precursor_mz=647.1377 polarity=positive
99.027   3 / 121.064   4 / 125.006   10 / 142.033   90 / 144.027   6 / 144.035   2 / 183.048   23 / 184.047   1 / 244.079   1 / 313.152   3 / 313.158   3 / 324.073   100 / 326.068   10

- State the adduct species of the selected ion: [2M+H]+
- Determine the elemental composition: C15H17NO3S2
- Interpreted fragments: 324.073 C15H18NO3S2+; 183.048 C9H11O2S+; 142.033 C6H8NOS+
- Moieties: amide; sulfone; benzene ring; thiophene
- Structural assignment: Cc1ccc(C(=O)NC(C)c2ccc(S(C)(=O)=O)cc2)s1
- Instrument: Bruker timsTOF Pro 2
- Collision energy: 40 eV
- Collision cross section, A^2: 230.5
